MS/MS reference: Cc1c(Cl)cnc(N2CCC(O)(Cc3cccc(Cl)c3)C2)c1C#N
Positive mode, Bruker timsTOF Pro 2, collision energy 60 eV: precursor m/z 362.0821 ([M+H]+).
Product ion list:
89.0393 15 C7H5+
99.0003 8
115.0551 6 C9H7+
125.0161 100 C7H6Cl+
129.0704 7 C10H9+
130.0783 9 C10H10+
141.0705 8 C11H9+
142.0785 6 C11H10+
151.0066 12 C7H4ClN2+
152.0135 11
156.0684 5 C10H8N2+
180.0329 6 C8H7ClN3+
182.0721 4 C11H8N3+
183.0799 13
191.0366 13 C10H8ClN2+
192.0336 61
203.0376 13 C11H8ClN2+
204.0340 14
218.0490 73
